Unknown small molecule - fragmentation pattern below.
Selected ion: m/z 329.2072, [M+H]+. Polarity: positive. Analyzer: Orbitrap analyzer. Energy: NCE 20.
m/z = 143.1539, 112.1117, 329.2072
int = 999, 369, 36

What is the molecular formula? C17H24N6O
Suggested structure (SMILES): CC1CN(C)CCC1N(C)C(=O)Nc1cnn(-c2ccccc2)n1
